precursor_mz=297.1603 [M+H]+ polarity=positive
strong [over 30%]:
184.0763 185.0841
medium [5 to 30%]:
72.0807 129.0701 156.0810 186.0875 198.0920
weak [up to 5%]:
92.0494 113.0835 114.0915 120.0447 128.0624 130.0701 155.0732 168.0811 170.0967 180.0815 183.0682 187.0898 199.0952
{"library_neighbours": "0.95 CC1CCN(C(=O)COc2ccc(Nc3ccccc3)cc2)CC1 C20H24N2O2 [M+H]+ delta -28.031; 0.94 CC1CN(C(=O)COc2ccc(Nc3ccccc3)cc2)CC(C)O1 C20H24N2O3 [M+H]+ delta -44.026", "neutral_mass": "296.1525", "formula": "C18H20N2O2", "precursor_ion": "C18H21N2O2+", "fragments": "198.0920 C13H12NO+; 185.0841 C12H11NO+; 184.0763 C12H10NO+", "smiles": "O=C(COc1ccc(Nc2ccccc2)cc1)N1CCCC1", "instrument": "Bruker timsTOF Pro 2", "collision_energy": "40 eV", "ccs": "180.9"}
